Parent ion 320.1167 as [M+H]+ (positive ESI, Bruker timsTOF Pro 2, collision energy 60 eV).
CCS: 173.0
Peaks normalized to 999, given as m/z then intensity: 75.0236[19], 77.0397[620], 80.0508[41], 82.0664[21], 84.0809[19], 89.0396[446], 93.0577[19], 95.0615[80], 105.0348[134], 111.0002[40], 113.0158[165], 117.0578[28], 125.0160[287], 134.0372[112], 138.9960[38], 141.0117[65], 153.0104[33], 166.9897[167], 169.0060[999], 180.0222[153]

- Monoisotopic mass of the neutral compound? 319.1088
- Which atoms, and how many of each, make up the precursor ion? C16H19ClN3O2+
- Can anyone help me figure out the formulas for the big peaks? 169.0060 C8H6ClO2+, 166.9897 C8H4ClO2+, 125.0160 C7H6Cl+, 89.0396 C7H5+, 77.0397 C6H5+
- State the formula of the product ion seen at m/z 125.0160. C7H6Cl+
- What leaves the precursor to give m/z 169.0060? C8H13N3
- Structurally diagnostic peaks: 125.0160 = chlorobenzyl; 105.0348 = benzoyl; 77.0397 = phenyl
- Formula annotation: C16H18ClN3O2
- rdbe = 9
- Substructure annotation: carboxylic acid, tertiary amine, benzene ring, piperidine, pyrazole, aryl chloride
- Record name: 3-chloro-2-{[4-(1H-pyrazol-4-yl)piperidin-1-yl]methyl}benzoic acid
- Identify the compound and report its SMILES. O=C(O)c1cccc(Cl)c1CN1CCC(c2cn[nH]c2)CC1
